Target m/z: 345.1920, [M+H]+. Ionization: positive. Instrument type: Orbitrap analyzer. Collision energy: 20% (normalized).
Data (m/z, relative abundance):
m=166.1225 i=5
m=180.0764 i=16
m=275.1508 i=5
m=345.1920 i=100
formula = C18H24N4O3
groups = urea; benzene ring; pyrazole
smiles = CCCCOc1ccc(NC(=O)Nc2cnn(C3CCOC3)c2)cc1
